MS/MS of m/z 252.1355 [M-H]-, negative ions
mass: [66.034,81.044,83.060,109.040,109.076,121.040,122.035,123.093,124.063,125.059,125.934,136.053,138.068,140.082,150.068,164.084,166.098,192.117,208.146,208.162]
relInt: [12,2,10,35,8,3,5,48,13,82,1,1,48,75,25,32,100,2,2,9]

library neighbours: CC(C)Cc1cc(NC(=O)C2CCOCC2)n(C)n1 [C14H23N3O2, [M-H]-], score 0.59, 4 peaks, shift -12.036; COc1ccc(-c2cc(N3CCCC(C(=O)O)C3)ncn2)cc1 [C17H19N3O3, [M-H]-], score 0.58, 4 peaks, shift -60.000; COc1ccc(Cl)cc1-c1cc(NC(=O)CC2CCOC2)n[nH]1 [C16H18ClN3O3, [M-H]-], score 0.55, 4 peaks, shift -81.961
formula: C12H19N3O3
rdbe: 5
smiles: CC(C)c1noc(N2CC(C)C(CC(=O)O)C2)n1
instrument: Bruker timsTOF Pro 2
collision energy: 40 eV
ccs: 195.1
